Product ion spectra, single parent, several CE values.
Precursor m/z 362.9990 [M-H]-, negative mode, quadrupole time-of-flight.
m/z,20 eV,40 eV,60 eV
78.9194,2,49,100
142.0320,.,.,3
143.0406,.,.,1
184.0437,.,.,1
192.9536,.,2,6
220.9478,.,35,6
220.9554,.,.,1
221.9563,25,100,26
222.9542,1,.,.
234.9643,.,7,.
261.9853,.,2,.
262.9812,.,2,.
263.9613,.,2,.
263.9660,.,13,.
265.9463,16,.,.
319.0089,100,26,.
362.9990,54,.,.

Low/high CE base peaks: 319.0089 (C14H12BrN2O2-) / 78.9194 (Br-).
FRAGMENTS: 319.0089 C14H12BrN2O2-, 221.9563 C9H5BrNO-, 78.9194 Br-
FORMULA: C15H13BrN2O4
SMILES: O=C(O)CN(C(=O)c1cc(=O)c2cc(Br)ccc2[nH]1)C1CC1
